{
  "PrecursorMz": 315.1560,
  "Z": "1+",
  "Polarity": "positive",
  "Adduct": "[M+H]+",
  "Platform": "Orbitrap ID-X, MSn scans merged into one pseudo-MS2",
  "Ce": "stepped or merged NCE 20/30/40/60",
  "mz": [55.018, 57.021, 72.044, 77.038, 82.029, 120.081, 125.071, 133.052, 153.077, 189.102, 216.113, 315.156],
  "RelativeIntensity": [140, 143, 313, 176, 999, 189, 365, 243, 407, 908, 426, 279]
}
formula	C15H18N6O2
smiles	Cc1nn(CCNC(=O)c2cn(C)nn2)c(C)c1-c1ccco1
